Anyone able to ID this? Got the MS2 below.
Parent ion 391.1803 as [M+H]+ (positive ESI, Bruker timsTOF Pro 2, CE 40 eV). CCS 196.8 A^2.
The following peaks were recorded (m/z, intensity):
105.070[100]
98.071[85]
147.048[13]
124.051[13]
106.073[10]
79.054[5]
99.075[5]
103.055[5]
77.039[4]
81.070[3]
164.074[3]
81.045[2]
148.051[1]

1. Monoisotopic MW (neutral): 390.1726
2. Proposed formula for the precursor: C19H27N4O3S+
3. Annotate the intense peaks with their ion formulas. 147.048 C6H11O2S+; 124.051 C5H6N3O+; 105.070 C8H9+; 103.055 C8H7+; 98.071 C4H8N3+; 81.070 C6H9+; 79.054 C6H7+; 77.039 C6H5+
4. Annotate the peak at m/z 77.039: C6H5+
5. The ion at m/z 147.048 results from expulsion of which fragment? C13H16N4O
6. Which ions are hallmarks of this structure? 77.039 = phenyl
7. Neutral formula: C19H26N4O3S
8. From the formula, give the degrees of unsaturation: 9
9. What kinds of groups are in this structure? sulfone, urea, benzene ring, pyrazole
10. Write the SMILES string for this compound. Cc1cn(C(C)c2ccccc2)nc1NC(=O)NCC1CCS(=O)(=O)CC1
11. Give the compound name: 1-[(1,1-dioxo-1lambda6-thian-4-yl)methyl]-3-[4-methyl-1-(1-phenylethyl)-1H-pyrazol-3-yl]urea
